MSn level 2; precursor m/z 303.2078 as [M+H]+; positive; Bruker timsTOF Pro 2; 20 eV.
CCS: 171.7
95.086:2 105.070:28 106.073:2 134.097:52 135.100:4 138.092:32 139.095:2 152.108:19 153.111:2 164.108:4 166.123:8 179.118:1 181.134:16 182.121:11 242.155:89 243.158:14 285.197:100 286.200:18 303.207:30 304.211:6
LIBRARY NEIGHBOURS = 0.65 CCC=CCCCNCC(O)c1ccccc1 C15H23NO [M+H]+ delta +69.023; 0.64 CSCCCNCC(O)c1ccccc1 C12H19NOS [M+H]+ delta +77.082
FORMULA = C18H26N2O2
FRAGMENTS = 285.197 C18H25N2O+; 242.155 C16H20NO+; 138.092 C8H12NO+; 134.097 C9H12N+; 105.070 C8H9+
NEUTRAL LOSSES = H2O (water) to 285.197
SMILES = CC(NC(=O)C1(C2(O)CCN(C)CC2)CC1)c1ccccc1
NAME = 1-(4-hydroxy-1-methylpiperidin-4-yl)-N-(1-phenylethyl)cyclopropane-1-carboxamide
